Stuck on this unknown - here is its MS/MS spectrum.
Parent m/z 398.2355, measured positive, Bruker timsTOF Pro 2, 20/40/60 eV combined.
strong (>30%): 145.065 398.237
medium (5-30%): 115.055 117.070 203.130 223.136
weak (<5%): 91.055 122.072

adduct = [M+H]+
neutral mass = 397.2278
precursor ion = C22H29FN5O+
fragments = 223.136 C11H16FN4+; 203.130 C11H15N4+; 145.065 C10H9O+; 117.070 C9H9+; 115.055 C9H7+
formula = C22H28FN5O
rdbe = 11
groups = amide; aniline nitrogen; benzene ring; pyrrolidine; pyrimidine
smiles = CN(CC1CC(F)CN1c1ccnc(N(C)C)n1)C(=O)c1ccc2c(c1)CCC2
